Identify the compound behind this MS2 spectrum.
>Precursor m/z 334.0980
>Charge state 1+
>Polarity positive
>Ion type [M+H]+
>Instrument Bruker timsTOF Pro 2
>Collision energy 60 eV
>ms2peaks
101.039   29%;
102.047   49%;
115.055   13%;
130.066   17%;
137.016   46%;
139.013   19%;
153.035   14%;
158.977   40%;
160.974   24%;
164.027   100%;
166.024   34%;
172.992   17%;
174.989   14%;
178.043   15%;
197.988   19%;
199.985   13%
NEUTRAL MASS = 333.0898
PRECURSOR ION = C15H22Cl2NO3+
FRAGMENTS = 164.027 C9H7ClN+, 137.016 C8H6Cl+, 102.047 C8H6+
FORMULA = C15H21Cl2NO3
RDBE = 5
GROUPS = alcohol; tertiary amine; benzene ring; morpholine; aryl chloride
SMILES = CCOCC(O)CN1CCOC(c2ccc(Cl)c(Cl)c2)C1
